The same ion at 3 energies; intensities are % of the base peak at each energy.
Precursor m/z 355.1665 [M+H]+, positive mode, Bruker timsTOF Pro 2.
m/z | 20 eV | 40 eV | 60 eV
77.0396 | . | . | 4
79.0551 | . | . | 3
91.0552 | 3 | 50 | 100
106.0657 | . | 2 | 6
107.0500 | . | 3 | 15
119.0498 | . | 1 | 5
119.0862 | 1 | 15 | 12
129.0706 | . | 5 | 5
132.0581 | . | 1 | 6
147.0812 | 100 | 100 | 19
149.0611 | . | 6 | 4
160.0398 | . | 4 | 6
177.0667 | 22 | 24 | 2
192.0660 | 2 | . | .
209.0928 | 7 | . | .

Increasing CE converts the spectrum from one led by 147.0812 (C10H11O+) to one led by 91.0552 (C7H7+).
- Main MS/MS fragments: 177.0667 C9H9N2O2+; 147.0812 C10H11O+; 119.0862 C9H11+; 107.0500 C7H7O+; 91.0552 C7H7+
- What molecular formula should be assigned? C20H22N2O4
- Proposed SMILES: COC(=O)c1cccc(CNC(=O)NC2CC(C)Oc3ccccc32)c1
